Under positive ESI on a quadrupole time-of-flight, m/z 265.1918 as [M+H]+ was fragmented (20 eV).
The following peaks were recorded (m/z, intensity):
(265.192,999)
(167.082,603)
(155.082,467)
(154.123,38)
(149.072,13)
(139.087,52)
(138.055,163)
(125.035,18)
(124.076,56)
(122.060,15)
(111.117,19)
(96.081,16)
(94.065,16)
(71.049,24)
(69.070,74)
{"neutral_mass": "264.1838", "formula": "C15H24N2O2", "precursor_ion": "C15H25N2O2+", "fragments": "167.082 C8H11N2O2+; 155.082 C7H11N2O2+; 154.123 C9H16NO+; 139.087 C7H11N2O+; 138.055 C7H8NO2+; 124.076 C7H10NO+; 69.070 C5H9+", "name": "2-ethyl-1-[5-(propan-2-yl)-1,2-oxazole-3-carbonyl]azepane", "smiles": "CCC1CCCCCN1C(=O)c1cc(C(C)C)on1"}
